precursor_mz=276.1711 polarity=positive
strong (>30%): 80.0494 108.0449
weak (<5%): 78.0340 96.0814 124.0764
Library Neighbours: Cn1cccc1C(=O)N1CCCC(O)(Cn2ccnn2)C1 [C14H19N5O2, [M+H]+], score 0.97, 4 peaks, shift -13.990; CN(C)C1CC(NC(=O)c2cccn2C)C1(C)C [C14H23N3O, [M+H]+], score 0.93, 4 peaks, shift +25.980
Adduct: [M+H]+
Formula: C15H21N3O2
Smiles: Cn1cccc1C(=O)N1CCC(N2CCCC2=O)CC1
Instrument: Bruker timsTOF Pro 2
Collision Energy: 60 eV
Ccs: 162.3
